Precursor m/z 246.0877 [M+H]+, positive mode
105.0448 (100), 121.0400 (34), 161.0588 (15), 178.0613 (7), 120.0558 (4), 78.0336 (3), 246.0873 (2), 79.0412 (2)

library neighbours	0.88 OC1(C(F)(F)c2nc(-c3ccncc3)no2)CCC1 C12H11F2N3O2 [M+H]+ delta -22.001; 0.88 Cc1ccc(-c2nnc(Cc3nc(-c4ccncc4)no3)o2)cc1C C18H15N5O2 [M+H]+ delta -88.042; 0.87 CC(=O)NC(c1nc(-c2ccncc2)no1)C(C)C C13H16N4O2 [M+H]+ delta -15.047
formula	C12H11N3O3
smiles	O=C(OCc1nc(-c2cccnc2)no1)C1CC1
instrument	Bruker timsTOF Pro 2
collision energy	40 eV
ccs	161.3
